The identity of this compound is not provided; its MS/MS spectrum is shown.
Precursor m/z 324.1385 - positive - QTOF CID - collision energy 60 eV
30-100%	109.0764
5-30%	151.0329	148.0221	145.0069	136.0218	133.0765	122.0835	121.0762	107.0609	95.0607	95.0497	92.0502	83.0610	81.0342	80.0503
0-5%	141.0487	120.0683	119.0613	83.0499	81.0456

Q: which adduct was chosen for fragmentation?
[M+H]+
Formula:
C15H21N3O3S
Structure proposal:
Cn1cc(S(=O)(=O)NCCc2ccco2)c(C2CCCC2)n1
Identify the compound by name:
3-cyclopentyl-N-[2-(furan-2-yl)ethyl]-1-methyl-1H-pyrazole-4-sulfonamide
